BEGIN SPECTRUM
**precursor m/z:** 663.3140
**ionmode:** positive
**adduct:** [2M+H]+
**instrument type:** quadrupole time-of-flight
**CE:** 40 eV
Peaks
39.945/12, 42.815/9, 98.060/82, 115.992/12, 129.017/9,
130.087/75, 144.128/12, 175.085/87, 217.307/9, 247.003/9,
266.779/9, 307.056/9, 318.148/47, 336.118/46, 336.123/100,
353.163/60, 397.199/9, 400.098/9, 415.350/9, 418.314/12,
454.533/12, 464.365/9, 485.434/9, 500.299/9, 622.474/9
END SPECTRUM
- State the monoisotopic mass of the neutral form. 331.1532
- Suggest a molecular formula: C17H21N3O4
- What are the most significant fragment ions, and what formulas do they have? 175.085 C10H11N2O+, 130.087 C6H12NO2+, 98.060 C5H8NO+
- Assigned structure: c1ccc(NC(=O)C(NC(=O)OC)C(C)C)c(C)c1-c1ncco1
